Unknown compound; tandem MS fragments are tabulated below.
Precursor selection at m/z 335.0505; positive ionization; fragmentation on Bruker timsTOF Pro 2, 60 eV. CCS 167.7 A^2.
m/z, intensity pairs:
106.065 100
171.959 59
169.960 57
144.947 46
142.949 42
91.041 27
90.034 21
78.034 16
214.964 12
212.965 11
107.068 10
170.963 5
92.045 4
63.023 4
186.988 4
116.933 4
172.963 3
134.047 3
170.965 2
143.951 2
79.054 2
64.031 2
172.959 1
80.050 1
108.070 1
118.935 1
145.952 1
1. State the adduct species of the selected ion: [M+H]+
2. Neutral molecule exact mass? 334.0429
3. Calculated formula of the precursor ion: C14H16BrN4O+
4. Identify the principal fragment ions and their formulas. 169.960 C6H5BrN+, 106.065 C7H8N+, 91.041 C6H5N+
5. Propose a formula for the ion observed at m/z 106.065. C7H8N+
6. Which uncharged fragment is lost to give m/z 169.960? C8H11N3O
7. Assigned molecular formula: C14H15BrN4O
8. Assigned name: 3-(5-bromo-6-methylpyridin-2-yl)-1-[1-(pyridin-2-yl)ethyl]urea
9. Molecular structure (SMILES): Cc1nc(NC(=O)NC(C)c2ccccn2)ccc1Br
